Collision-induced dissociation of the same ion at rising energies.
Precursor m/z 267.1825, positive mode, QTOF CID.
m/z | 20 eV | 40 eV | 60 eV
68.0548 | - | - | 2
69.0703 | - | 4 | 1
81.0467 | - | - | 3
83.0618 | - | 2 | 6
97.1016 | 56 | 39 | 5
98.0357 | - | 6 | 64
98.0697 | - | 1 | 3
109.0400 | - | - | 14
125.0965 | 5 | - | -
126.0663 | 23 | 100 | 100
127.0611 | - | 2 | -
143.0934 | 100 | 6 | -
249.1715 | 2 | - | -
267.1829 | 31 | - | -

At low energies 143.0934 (C5H11N4O+) dominates the spectrum; 126.0663 (C5H8N3O+) does so at high energies.
- PRECURSOR_TYPE: [M+H]+
- Exercise: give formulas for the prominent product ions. 143.0934 C5H11N4O+; 126.0663 C5H8N3O+; 109.0400 C5H5N2O+; 98.0357 C3H4N3O+; 97.1016 C7H13+
- Which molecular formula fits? C13H22N4O2
- Best-matching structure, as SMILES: O=C(NCCCc1nc(=O)[nH][nH]1)C1CCCCCC1
- State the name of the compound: N-[3-(5-oxo-2,5-dihydro-1H-1,2,4-triazol-3-yl)propyl]cycloheptanecarboxamide
